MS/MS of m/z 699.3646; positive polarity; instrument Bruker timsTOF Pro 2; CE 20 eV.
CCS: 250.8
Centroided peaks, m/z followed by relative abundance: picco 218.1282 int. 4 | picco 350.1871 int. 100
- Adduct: [2M+H]+
- Give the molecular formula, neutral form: C21H23N3O2
- Identify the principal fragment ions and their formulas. 350.1871 C21H24N3O2+, 218.1282 C12H16N3O+
- Structure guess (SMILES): Cc1ccc(CC(=O)Nc2c(C)cccc2-c2nc(C(C)C)no2)cc1
